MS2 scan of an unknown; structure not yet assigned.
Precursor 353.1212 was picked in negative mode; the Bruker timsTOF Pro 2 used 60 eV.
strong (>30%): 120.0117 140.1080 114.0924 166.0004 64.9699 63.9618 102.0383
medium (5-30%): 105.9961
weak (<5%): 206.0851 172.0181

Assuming [M+HCOO]-, what neutral mass results? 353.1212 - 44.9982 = 308.1230 Da.
Mass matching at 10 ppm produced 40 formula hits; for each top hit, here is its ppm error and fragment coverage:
C10H18F2N6OS -0.3 ppm, 99%
C12H24N2O3S2 +0.5 ppm, 100%
C13H17FN6S +3.4 ppm, 100%
C10H21FN6S2 -7.5 ppm, 99%
C12H24N2O3S2 or C13H17FN6S? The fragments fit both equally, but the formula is C12H24N2O3S2 (+0.5 ppm, RDBE 2).
Fragment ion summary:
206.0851 C8H16NO3S-, loss of C5H9NO2S
166.0004 C4H8NO2S2-, loss of C9H17NO3
140.1080 C8H14NO-, loss of C5H11NO4S2
120.0117 C3H6NO2S-, loss of C10H19NO3S
114.0924 C6H12NO-, loss of C7H13NO4S2
105.9961 C2H4NO2S-, loss of C11H21NO3S
102.0383 C4H8NS-, loss of C9H17NO5S
64.9699 HO2S-, loss of C13H24N2O3S
63.9618 O2S-, loss of C13H25N2O3S
Bond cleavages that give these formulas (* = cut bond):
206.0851 *S(=O)(=O)CCNC(=O)C(CC)CC
166.0004 *S(=O)(=O)N1CCSCC1
140.1080 *CCNC(=O)C(CC)CC
114.0924 *NC(=O)C(CC)CC
Answer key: 2-ethyl-N-[2-(thiomorpholine-4-sulfonyl)ethyl]butanamide (C12H24N2O3S2); SMILES CCC(CC)C(=O)NCCS(=O)(=O)N1CCSCC1
